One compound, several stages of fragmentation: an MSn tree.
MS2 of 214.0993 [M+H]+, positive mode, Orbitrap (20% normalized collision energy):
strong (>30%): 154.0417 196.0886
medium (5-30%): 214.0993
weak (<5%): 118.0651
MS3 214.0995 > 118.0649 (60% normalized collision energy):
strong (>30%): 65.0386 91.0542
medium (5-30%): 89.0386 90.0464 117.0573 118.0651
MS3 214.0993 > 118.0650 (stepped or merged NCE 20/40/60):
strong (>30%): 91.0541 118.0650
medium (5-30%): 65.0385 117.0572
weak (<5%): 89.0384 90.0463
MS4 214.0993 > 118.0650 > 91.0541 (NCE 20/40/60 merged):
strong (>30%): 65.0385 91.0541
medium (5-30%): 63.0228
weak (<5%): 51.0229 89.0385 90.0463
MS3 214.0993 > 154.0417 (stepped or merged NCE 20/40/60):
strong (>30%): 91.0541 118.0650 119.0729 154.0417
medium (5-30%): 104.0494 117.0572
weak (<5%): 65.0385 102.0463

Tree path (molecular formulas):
C11H17ClNO+ -(C3H9ClO)-> C8H8N+ -(CHN)-> C7H7+
C11H17ClNO+ -(C3H8O)-> C8H9ClN+
Q: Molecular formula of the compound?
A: C11H16ClNO
Q: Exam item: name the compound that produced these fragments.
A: Clorprenaline
Q: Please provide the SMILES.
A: CC(C)NCC(O)c1ccccc1Cl
